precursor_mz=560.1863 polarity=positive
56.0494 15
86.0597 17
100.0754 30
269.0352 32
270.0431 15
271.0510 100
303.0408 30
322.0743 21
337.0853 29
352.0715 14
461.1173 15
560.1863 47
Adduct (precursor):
[M+H]+
MONOISOTOPIC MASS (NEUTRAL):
559.1786
Formula:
C30H27ClFN5O3
Report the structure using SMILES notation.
CC#CC(=NOCC1COCCN1)c1ccc2ncnc(Nc3ccc(OCc4cccc(F)c4)c(Cl)c3)c2c1
What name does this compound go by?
Epertinib
Which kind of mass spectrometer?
Orbitrap ID-X, MSn scans merged into one pseudo-MS2
Collision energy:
stepped or merged NCE 20/30/40/60
